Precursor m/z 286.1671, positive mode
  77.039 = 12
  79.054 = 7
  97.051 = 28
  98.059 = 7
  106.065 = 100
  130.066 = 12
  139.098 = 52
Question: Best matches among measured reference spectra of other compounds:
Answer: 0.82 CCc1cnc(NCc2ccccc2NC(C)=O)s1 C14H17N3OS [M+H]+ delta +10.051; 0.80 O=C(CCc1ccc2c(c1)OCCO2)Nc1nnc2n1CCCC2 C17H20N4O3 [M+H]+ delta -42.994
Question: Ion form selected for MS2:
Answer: [M+H]+
Question: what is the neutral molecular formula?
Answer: C15H19N5O
Question: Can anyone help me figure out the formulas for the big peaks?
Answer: 139.098 C6H11N4+, 130.066 C9H8N+, 106.065 C7H8N+, 97.051 C3H5N4+, 77.039 C6H5+
Question: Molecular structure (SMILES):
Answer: CC(=O)Nc1ccccc1CNc1nnc2n1CCCC2
Question: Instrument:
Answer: Bruker timsTOF Pro 2
Question: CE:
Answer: 60 eV
Question: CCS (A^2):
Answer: 166.6
